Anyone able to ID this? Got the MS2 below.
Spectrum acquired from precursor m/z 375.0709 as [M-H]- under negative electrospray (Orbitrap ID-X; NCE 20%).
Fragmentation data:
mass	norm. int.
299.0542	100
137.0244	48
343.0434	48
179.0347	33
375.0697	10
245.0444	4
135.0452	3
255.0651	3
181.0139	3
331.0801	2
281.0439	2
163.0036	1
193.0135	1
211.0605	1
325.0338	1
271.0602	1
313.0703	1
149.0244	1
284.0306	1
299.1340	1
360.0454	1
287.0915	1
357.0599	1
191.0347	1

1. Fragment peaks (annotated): 343.0434 C17H11O8-, 299.0542 C16H11O6-, 179.0347 C9H7O4-, 137.0244 C7H5O3-, 135.0452 C8H7O2-
2. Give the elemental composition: C18H16O9
3. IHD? 11
4. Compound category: Phenylpropanoids and polyketides > Depsides and depsidones
5. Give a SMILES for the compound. COCc1c(O)c(C(=O)O)c(C)c2c1OC(=O)c1c(C)cc(O)c(O)c1O2
